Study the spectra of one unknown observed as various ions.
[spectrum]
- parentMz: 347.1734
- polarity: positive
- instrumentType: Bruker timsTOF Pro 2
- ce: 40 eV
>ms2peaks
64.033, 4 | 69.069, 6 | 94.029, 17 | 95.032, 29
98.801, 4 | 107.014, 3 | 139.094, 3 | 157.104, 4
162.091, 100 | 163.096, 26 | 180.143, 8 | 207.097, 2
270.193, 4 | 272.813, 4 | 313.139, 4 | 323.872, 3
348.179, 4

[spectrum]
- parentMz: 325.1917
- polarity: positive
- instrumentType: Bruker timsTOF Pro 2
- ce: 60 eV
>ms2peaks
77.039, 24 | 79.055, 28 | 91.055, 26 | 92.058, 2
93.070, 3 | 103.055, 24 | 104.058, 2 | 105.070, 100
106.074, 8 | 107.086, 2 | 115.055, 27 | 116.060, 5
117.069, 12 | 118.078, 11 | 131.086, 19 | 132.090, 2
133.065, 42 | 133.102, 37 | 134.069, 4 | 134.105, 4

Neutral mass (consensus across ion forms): 324.1842 from 347.1734 as [M+Na]+, 324.1844 from 325.1917 as [M+H]+
Q: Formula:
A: C20H24N2O2
Q: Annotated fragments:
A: from the [M+Na]+ precursor, 162.091 C10H12NO+
Q: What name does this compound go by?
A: 1-[2-(3,5-dimethylphenyl)ethyl]-3-[(1R,2S)-2-hydroxy-2,3-dihydro-1H-inden-1-yl]urea
Q: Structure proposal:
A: Cc1cc(C)cc(CCNC(=O)NC2c3ccccc3CC2O)c1
